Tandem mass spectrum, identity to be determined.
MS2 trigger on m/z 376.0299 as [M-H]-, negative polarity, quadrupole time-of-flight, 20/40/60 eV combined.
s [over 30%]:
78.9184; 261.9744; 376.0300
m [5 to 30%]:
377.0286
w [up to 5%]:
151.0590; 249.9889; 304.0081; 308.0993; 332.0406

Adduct [M-H]- -> M = 376.0299 + 1.0073 = 377.0372 Da
The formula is C16H16BrN3O3 (-0.9 ppm, RDBE 10).
Diagnostic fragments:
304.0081 C13H11BrN3O-, loss of C3H4O2
261.9744 C11H7BrN2O-, loss of C5H8NO2
78.9184 Br-, loss of C16H15N3O3; bromide
Portions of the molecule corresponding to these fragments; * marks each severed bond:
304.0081 *CCN(*)C(=O)c1cc(C)n(-c2ccc(Br)cc2)n1
261.9744 *C(=O)c1cc(C)n(-c2ccc(Br)cc2)n1
Identification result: (2R)-1-[1-(4-bromophenyl)-5-methyl-1H-pyrazole-3-carbonyl]pyrrolidine-2-carboxylic acid (C16H16BrN3O3) with SMILES Cc1cc(C(=O)N2CCCC2C(=O)O)nn1-c1ccc(Br)cc1.
